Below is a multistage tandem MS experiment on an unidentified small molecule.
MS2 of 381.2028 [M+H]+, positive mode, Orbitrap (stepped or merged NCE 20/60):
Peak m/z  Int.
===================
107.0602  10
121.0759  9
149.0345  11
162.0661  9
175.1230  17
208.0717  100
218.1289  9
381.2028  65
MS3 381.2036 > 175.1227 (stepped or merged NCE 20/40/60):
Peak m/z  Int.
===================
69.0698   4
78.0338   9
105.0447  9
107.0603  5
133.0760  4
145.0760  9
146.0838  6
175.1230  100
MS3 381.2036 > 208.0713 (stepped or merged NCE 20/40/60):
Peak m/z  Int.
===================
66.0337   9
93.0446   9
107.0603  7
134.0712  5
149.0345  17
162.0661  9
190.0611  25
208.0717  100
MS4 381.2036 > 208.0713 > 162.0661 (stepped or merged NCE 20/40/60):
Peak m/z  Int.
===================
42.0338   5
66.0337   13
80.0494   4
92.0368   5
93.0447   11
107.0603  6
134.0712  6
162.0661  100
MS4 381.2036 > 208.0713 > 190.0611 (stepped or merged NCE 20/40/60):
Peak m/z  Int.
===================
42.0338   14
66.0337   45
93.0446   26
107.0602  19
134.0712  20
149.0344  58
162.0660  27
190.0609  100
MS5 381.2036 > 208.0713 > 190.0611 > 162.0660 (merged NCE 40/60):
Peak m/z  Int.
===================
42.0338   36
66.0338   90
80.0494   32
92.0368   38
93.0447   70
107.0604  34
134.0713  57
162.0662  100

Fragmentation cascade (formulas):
C20H25N6O2+ -(C9H10N4O2)-> C11H15N2+
{"formula": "C20H24N6O2", "smiles": "Cn1cc(C(=O)NCC2CCN(c3ccncc3)CC2)c(=O)c2cnn(C)c21", "name": "1,7-dimethyl-4-oxo-N-{[1-(pyridin-4-yl)piperidin-4-yl]methyl}-1H,4H,7H-pyrazolo[3,4-b]pyridine-5-carboxamide"}
